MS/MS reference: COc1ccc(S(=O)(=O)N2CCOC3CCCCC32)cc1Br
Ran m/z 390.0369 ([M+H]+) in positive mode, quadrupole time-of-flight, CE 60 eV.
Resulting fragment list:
strong (>30%): 98.060 [C5H8NO+] 78.047 [C6H6+] 154.949 [C6H4Br+] 169.937 [C6H3BrO+]
medium (5-30%): 184.959 [C7H6BrO+] 77.039 [C6H5+] 107.013 200.955 81.070 [C6H9+] 79.019 [C5H3O+]
